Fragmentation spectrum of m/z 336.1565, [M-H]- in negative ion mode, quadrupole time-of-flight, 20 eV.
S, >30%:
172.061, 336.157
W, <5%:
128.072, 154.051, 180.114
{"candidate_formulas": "C16H23N3O5 (0.0 ppm), C17H19N7O (-4.0 ppm), C14H28NO6P (-4.9 ppm), C14H22F3N3O3 (+7.3 ppm); 37 CHNOPSFCl formulas within 10 ppm", "formula": "C16H23N3O5", "fragments": "180.114 C9H14N3O-, 172.061 C7H10NO4-", "smiles": "C(C)c1n[nH]c(=O)c(CNC(=O)C2CC(C)C(C(=O)O)O2)c1CC"}
